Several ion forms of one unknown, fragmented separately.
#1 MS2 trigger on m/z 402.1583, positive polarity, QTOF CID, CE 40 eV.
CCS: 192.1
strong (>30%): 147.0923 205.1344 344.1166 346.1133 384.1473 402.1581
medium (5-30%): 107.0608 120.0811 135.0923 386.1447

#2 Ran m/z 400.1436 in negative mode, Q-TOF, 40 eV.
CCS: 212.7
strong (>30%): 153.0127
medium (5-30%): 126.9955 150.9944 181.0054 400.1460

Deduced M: 401.1510 from 402.1583 as [M+H]+, 401.1509 from 400.1436 as [M-H]-.
- Elemental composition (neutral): C21H24ClN3O3
- Which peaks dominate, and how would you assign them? from the [M+H]+ precursor, 384.1473 C21H23ClN3O2+; 344.1166 C18H19ClN3O2+; 205.1344 C12H17N2O+; 147.0923 C9H11N2+; 120.0811 C8H10N+
- What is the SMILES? CC1CN(c2ccc(CNC(=O)C3Cc4cc(Cl)ccc4O3)cn2)CC(C)O1
- Name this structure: 5-chloro-N-{[6-(2,6-dimethylmorpholin-4-yl)pyridin-3-yl]methyl}-2,3-dihydro-1-benzofuran-2-carboxamide
